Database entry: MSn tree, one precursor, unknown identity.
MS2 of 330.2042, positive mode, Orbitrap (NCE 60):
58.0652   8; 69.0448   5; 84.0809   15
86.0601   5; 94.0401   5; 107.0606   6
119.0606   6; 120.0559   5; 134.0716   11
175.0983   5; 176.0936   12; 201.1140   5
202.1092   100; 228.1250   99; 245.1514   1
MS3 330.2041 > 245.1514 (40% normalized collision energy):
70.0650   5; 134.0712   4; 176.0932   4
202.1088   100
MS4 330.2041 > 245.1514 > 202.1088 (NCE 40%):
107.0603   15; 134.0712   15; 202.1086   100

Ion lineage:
C16H24N7O+ -(C4H7NO)-> C12H17N6+ -(C2H5N)-> C10H12N5+
Q: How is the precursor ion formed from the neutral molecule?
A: [M+H]+
Q: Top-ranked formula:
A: C16H23N7O
Q: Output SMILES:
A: Cc1cc(-n2cccn2)nc(N2CCN(C(C)(C)C(N)=O)CC2)n1
